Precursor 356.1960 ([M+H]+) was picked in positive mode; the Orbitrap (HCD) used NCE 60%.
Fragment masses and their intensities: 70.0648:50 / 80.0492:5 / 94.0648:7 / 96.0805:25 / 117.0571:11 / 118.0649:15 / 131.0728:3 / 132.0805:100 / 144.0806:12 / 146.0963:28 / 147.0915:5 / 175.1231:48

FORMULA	C20H25N3O3
SMILES	COc1ccc(NC(=O)CN2CCC(c3ccccn3)CC2)cc1OC
